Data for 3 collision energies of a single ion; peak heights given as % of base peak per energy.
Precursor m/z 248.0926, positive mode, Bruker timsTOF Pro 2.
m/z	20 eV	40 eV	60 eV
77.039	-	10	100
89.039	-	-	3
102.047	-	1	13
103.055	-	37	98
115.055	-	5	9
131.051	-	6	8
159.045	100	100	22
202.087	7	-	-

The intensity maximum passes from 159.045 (C10H7O2+) at low energy to 77.039 (C6H5+) at high energy.
ADDUCT	[M+H]+
FRAGMENTS	159.045 C10H7O2+; 103.055 C8H7+; 102.047 C8H6+; 77.039 C6H5+
FORMULA	C13H13NO4
SMILES	Cc1c(C(=O)NC(C)C(=O)O)oc2ccccc12
